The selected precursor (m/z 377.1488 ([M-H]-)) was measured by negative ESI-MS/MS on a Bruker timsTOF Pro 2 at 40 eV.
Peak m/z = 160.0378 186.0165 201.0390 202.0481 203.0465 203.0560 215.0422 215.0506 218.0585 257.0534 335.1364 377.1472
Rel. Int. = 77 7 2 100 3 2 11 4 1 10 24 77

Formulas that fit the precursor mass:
C20H21F3N2O2 (+1.5 ppm), C10H19F5N8O2 (+2.5 ppm), C13H27FO11 (+6.2 ppm); 101 CHNOPSFCl formulas within 10 ppm
What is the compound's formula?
C20H21F3N2O2
For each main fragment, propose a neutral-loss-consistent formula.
335.1364 C18H18F3N2O-; 202.0481 C9H7F3NO-; 160.0378 C7H5F3N-
Structural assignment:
FC(F)(F)c1cc(NC(C)=O)cc(C(=O)NCC(C)(C)c2ccccc2)c1
